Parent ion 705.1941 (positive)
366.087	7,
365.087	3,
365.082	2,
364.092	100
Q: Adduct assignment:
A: [2M+Na]+
Q: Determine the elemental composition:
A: C12H18F3N3O3S
Q: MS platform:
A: Bruker timsTOF Pro 2
Q: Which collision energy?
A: 20 eV
Q: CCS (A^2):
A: 249.5
